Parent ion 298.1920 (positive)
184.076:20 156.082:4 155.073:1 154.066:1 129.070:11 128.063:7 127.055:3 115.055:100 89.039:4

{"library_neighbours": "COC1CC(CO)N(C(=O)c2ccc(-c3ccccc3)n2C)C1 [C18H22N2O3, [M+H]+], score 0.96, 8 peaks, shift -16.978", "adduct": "[M+H]+", "formula": "C18H23N3O", "fragments": "184.076 C12H10NO+, 156.082 C11H10N+", "groups": "amide, secondary amine, benzene ring, piperidine", "smiles": "CNC1CCCN(C(=O)c2ccc(-c3ccccc3)n2C)C1", "name": "N-methyl-1-(1-methyl-5-phenyl-1H-pyrrole-2-carbonyl)piperidin-3-amine", "instrument": "Bruker timsTOF Pro 2", "collision_energy": "60 eV", "ccs": "177.3"}
